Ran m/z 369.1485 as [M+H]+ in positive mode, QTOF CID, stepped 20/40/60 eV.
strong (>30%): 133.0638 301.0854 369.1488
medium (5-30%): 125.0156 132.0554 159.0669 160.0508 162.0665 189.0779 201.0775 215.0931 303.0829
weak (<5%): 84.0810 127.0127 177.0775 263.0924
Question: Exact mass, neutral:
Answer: 368.1404
Question: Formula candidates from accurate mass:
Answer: C9H24Cl2F2N8O (-1.6 ppm), C20H21ClN4O (+2.3 ppm), C18H25O6P (+6.4 ppm); 99 CHNOPSFCl formulas within 10 ppm
Question: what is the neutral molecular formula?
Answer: C20H21ClN4O
Question: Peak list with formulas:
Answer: 301.0854 C15H14ClN4O+, 215.0931 C11H11N4O+, 201.0775 C10H9N4O+, 162.0665 C8H8N3O+, 160.0508 C8H6N3O+, 159.0669 C8H7N4+, 132.0554 C7H6N3+, 125.0156 C7H6Cl+
Question: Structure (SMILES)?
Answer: Cn1cnc2cc(C(=O)N(Cc3ccccc3Cl)C3CCCC3)cnc21
Question: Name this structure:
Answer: N-[(2-chlorophenyl)methyl]-N-cyclopentyl-3-methyl-3H-imidazo[4,5-b]pyridine-6-carboxamide
